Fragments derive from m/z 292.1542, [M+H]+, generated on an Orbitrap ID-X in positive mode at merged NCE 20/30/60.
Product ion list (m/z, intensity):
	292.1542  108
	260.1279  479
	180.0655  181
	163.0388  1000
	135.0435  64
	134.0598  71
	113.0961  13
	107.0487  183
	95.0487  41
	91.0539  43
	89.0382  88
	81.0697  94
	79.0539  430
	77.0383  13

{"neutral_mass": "291.1471", "precursor_ion": "C16H22NO4+", "fragments": "260.1279 C15H18NO3+, 180.0655 C9H10NO3+, 163.0388 C9H7O3+, 107.0487 C7H7O+, 79.0539 C6H7+", "neutral_losses": "CH4O (methanol) to 260.1279", "diagnostic_ions": "91.0539 = benzyl/tropylium", "formula": "C16H21NO4", "rdbe": "7", "groups": "carboxylic acid; amide; methoxy; benzene ring", "smiles": "COC1CCCCC1NC(=O)c1cccc(CC(=O)O)c1"}
